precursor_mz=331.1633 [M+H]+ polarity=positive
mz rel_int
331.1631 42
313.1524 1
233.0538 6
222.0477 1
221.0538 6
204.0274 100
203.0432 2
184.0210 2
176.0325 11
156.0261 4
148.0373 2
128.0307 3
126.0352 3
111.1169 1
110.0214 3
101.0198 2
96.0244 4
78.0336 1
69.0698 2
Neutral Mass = 330.1555
Candidate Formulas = C16H21F3N2O2 (+1.5 ppm), C9H18F4N8O (+6.2 ppm), C10H24ClFN6O3 (-6.7 ppm); 45 CHNOPSFCl formulas within 10 ppm
Formula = C16H21F3N2O2
Smiles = CC1CC(C)C(C)N(C(=O)c2cccn(CC(F)(F)F)c2=O)C1
Instrument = Bruker timsTOF Pro 2
Collision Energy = stepped 20/40/60 eV
Ccs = 168.6
